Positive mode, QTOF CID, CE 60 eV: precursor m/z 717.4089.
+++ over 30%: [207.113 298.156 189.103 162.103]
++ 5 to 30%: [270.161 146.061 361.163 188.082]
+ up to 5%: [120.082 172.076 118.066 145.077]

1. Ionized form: [2M+H]+
2. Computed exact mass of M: 358.2005
3. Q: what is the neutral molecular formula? C19H26N4O3
4. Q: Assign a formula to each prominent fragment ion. 298.156 C17H20N3O2+, 207.113 C11H15N2O2+, 189.103 C11H13N2O+
5. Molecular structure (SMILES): Cc1c(NCc2noc(C3CCCCC3)n2)cccc1C(=O)NCCO
6. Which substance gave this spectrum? 3-{[(5-cyclohexyl-1,2,4-oxadiazol-3-yl)methyl]amino}-N-(2-hydroxyethyl)-2-methylbenzamide
